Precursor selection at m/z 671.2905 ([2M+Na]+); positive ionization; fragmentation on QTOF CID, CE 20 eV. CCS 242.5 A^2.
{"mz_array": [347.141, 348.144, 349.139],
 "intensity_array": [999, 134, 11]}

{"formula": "C16H24N2O3S"}
